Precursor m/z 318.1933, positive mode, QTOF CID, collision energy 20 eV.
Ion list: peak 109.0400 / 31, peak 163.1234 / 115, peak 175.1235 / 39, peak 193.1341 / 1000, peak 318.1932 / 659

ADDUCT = [M+H]+
NEUTRAL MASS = 317.1852
FORMULA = C16H23N5O2
FRAGMENTS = 193.1341 C11H17N2O+, 175.1235 C11H15N2+, 163.1234 C10H15N2+, 109.0400 C5H5N2O+
SMILES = CCn1ccnc1C(NC(=O)c1cnn(C)c1)C1CCOCC1
